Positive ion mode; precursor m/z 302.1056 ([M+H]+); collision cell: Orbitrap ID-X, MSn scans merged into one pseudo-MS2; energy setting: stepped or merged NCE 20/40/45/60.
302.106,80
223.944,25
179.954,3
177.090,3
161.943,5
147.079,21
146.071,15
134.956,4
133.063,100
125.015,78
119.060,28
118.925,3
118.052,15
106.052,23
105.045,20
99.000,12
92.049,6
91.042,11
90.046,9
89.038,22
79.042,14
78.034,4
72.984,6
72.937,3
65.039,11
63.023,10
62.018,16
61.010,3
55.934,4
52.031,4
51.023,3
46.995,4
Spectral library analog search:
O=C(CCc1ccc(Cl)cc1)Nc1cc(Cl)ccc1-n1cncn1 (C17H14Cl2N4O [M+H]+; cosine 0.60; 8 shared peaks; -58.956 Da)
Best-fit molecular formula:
C16H16ClN3O
Top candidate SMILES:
c1(NCCO)nc2ccccc2n1Cc1cccc(Cl)c1
